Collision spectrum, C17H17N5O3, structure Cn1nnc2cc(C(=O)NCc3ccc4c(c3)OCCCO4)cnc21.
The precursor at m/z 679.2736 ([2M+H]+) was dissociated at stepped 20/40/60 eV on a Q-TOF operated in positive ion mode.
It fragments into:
Dominant, > 30 %: 340.1409 163.0762. Minor, ≤ 5 %: 312.1330.
